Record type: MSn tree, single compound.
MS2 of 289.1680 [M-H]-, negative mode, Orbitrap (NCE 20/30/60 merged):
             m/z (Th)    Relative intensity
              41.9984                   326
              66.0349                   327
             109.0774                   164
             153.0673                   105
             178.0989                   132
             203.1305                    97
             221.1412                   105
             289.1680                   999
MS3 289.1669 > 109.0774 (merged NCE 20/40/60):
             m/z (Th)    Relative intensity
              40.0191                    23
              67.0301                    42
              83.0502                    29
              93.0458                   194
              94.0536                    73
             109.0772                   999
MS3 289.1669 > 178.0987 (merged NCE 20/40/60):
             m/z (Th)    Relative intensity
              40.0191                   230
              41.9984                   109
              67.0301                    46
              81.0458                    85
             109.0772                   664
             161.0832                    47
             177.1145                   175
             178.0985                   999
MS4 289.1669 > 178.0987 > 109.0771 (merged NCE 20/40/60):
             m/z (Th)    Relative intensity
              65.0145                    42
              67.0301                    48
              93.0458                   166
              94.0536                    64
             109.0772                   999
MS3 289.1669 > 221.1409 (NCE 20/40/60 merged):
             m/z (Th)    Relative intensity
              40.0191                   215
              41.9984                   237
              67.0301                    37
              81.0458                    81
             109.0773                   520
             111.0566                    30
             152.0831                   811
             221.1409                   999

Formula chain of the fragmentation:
C15H21N4O2- -(C9H12N2O2)-> C6H9N2-
C15H21N4O2- -(C6H9NO)-> C9H12N3O- -(C3H3NO)-> C6H9N2-
C15H21N4O2- -(C4H4O)-> C11H17N4O-
- Which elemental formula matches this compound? C15H22N4O2
- Best-matching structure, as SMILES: CC(C)c1cc(C(=O)N2CCN(C(=O)C3CC3)CC2)n[nH]1
